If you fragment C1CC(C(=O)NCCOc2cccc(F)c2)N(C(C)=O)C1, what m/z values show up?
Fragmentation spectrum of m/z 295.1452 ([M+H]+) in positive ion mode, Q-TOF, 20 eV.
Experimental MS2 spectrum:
| m/z | rel. int. | ion |
|---|---|---|
| 112.076 | 100 | C6H10NO+ |
| 140.071 | 42 | C7H10NO2+ |
| 70.065 | 19 | C4H8N+ |
| 253.134 | 5 | C13H18FN2O2+ |
